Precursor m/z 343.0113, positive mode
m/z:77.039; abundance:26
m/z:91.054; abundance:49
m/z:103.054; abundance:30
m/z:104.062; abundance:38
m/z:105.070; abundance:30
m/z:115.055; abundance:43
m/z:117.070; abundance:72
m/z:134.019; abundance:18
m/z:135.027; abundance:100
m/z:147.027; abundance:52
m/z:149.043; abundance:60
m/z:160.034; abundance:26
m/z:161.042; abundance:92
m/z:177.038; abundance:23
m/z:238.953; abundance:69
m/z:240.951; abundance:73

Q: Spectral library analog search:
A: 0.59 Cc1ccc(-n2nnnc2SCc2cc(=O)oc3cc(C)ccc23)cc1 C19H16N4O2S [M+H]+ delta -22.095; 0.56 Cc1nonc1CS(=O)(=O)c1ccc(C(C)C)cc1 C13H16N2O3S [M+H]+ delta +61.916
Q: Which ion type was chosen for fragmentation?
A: [M+H]+
Q: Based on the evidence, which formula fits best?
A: C13H15BrN2O2S
Q: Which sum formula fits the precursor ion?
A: C13H16BrN2O2S+
Q: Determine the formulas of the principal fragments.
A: 177.038 C10H9OS+; 149.043 C9H9S+; 147.027 C9H7S+; 91.054 C7H7+; 77.039 C6H5+
Q: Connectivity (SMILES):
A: Cc1cc(S(=O)(=O)n2cccn2)c(C(C)C)cc1Br
Q: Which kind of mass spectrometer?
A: Bruker timsTOF Pro 2
Q: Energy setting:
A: 60 eV
Q: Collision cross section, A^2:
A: 167.4
